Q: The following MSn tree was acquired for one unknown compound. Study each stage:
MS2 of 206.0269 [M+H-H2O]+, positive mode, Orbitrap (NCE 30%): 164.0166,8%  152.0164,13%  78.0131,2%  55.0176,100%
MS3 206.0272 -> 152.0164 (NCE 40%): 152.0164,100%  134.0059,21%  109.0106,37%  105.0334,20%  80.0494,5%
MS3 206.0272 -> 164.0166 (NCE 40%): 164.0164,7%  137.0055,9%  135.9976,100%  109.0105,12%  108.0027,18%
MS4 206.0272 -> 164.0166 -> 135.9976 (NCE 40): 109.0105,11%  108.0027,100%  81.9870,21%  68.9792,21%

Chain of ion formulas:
C10H8NO2S+ -(C3H2O)-> C7H6NOS+
C10H8NO2S+ -(C2H2O)-> C8H6NOS+ -(CH2N)-> C7H4OS+
Formula: C10H9NO3S
Smiles: O=C(O)CCn1sc2ccccc2c1=O
